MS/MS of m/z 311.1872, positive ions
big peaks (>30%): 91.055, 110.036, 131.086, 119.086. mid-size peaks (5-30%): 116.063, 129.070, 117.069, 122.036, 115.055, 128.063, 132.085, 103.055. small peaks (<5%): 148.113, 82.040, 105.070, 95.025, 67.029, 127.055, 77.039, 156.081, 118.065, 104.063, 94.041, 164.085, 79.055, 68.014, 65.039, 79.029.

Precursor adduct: [M+H]+. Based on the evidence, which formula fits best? C18H22N4O. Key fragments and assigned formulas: 131.086 C10H11+; 110.036 C4H4N3O+; 91.055 C7H7+. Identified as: N-[1-(cyclopropylmethyl)-1H-pyrazol-4-yl]-2,3,4,5-tetrahydro-1H-3-benzazepine-3-carboxamide. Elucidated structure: O=C(Nc1cnn(CC2CC2)c1)N1CCc2ccccc2CC1. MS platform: Bruker timsTOF Pro 2. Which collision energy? 60 eV. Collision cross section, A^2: 181.5.
